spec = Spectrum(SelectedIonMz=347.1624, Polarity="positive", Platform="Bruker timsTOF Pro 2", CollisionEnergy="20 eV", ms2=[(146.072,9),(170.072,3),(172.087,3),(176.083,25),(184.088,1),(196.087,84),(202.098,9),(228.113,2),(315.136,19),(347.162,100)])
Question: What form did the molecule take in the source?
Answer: [M+H]+
Question: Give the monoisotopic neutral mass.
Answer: 346.1542
Question: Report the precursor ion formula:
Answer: C19H19N6O+
Question: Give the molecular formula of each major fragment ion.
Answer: 315.136 C18H15N6+; 196.087 C12H10N3+; 176.083 C9H10N3O+
Question: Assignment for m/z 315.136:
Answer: C18H15N6+
Question: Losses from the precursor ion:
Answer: CH4O (methanol) to 315.136
Question: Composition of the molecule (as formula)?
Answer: C19H18N6O
Question: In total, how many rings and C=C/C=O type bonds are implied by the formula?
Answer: 14
Question: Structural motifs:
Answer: methoxy, aniline nitrogen, nitrile, pyridine, pyrrolidine, imidazole
Question: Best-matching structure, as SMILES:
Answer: COC1CC(c2nc(-c3cccnc3)c[nH]2)N(c2ncccc2C#N)C1
